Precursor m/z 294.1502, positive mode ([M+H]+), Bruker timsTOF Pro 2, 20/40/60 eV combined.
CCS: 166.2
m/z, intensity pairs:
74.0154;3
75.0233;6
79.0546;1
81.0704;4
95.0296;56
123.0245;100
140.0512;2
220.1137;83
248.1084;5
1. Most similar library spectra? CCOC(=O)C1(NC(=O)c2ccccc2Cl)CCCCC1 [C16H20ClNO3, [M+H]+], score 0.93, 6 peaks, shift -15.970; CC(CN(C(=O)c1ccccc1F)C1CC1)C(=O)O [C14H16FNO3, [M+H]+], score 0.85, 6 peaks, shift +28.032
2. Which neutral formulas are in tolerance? C16H20FNO3 (+0.7 ppm), C9H17F2N7O2 (+6.0 ppm), C11H23N3O4S (+6.8 ppm), C12H16FN7O (+9.8 ppm); 19 CHNOPSFCl formulas within 10 ppm
3. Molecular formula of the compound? C16H20FNO3
4. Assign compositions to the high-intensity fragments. 248.1084 C14H15FNO2+; 220.1137 C13H15FNO+; 123.0245 C7H4FO+; 95.0296 C6H4F+; 81.0704 C6H9+; 75.0233 C6H3+
5. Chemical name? ethyl 1-(3-fluorobenzamido)cyclohexane-1-carboxylate
6. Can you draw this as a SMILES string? CCOC(=O)C1(NC(=O)c2cccc(F)c2)CCCCC1
